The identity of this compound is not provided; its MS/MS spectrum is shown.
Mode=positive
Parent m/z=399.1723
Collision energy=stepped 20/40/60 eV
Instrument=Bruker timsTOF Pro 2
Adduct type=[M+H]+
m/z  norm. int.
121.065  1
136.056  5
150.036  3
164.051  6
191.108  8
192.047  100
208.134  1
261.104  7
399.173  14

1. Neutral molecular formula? C22H23FN2O4
2. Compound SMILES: COc1ccc(OC)c(C2CCCN2C(=O)c2cc3c(cc2F)NC(=O)CC3)c1
